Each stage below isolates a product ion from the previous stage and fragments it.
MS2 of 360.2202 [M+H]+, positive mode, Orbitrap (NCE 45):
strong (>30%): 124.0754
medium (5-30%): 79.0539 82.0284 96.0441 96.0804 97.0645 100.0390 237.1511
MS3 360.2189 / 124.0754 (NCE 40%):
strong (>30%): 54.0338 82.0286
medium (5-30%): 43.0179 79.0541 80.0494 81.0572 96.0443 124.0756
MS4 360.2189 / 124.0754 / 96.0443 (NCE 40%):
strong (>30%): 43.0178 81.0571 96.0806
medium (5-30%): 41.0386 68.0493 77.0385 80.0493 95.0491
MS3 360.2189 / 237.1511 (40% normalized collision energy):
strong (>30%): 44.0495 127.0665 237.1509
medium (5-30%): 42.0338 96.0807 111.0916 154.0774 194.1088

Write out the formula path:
C19H27FN5O+, minus C12H17FN4 gives C7H10NO+, minus C2H4 gives C5H6NO+
C19H27FN5O+, minus C7H9NO gives C12H18FN4+
1. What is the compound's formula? C19H26FN5O
2. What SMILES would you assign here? N1(Cc2ncoc2C(C)C)CC2CN(c3ncnc(CC)c3F)CC2C1
